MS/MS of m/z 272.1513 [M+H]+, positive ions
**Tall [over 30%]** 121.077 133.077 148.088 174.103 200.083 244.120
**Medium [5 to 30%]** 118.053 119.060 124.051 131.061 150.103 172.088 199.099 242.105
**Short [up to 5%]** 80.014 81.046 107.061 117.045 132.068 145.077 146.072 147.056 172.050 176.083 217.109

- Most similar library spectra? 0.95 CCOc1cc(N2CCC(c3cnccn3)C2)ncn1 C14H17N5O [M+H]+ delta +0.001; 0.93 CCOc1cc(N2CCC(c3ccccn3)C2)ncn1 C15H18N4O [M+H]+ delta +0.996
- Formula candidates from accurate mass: C14H17N5O (+2.6 ppm), C13H21NO5 (+7.6 ppm), C11H21N5OS (-9.8 ppm); 14 CHNOPSFCl formulas within 10 ppm
- Best-fit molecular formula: C14H17N5O
- Which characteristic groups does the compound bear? pyrrolidine; pyrimidine
- Compound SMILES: CCOc1cc(N2CCC(c3ncccn3)C2)ncn1
- Instrument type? Bruker timsTOF Pro 2
- Collision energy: 40 eV
- CCS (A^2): 164.3
